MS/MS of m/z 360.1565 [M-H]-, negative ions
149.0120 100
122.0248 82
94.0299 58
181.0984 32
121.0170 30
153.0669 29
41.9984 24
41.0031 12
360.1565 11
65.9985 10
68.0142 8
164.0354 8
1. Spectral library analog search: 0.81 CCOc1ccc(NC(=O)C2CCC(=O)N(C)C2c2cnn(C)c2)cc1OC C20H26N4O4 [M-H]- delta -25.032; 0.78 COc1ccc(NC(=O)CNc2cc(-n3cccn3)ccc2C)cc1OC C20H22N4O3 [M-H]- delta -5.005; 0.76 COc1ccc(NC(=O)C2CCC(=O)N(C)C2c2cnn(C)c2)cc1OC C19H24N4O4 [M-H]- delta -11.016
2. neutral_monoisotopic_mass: 361.1638
3. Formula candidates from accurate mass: C18H23N3O5 (0.0 ppm), C10H27N5O7S (+1.8 ppm), C14H27F3NO4P (+2.2 ppm), C13H23F4N3O4 (+3.6 ppm), C19H19N7O (-3.7 ppm); 32 CHNOPSFCl formulas within 5 ppm
4. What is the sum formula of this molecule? C18H23N3O5
5. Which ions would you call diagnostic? 41.9984 = cyanate
6. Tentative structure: COc1ccc(NC(=O)C(C)N2C(=O)NC3(CCCC3)C2=O)cc1OC
7. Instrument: Orbitrap ID-X, MSn scans merged into one pseudo-MS2
8. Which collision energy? stepped or merged NCE 20/40/45/60
